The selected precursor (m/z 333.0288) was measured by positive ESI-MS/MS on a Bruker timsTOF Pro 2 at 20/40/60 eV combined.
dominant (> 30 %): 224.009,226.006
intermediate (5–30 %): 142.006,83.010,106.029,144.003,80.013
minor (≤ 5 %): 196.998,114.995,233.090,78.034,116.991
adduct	[M+H]+
formula	C10H12ClF3N2O3S
smiles	CN(C)S(=O)(=O)Nc1ccc(OCC(F)(F)F)c(Cl)c1
